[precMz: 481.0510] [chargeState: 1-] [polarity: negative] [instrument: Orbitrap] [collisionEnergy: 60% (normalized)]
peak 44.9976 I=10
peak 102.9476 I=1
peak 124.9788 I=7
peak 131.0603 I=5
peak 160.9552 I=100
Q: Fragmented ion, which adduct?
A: [M+HCOO]-
Q: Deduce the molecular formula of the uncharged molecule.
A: C19H18Cl2N4O2S
Q: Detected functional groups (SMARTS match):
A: amide, thioether, benzene ring, aryl chloride
Q: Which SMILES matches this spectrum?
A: Clc1ccc(OCC(=O)NCc2nnc(SC)n2-c2cccc(C)c2)c(Cl)c1
